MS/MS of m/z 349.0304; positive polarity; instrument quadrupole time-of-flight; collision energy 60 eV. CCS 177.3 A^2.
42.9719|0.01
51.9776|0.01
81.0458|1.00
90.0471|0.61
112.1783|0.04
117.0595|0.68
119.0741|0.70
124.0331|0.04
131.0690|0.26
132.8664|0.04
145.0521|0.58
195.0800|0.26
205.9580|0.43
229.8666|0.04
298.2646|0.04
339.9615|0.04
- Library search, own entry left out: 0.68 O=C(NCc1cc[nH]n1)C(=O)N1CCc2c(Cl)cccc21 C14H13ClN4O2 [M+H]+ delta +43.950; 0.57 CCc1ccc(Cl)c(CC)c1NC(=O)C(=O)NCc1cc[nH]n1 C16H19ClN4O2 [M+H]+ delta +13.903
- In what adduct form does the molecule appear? [M+H]+
- Composition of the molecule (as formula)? C14H13BrN4O2
- Peak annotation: 119.0741 C8H9N+, 117.0595 C8H7N+, 81.0458 C4H5N2+
- Deduced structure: O=C(NCc1cc[nH]n1)C(=O)N1CCc2ccc(Br)cc21
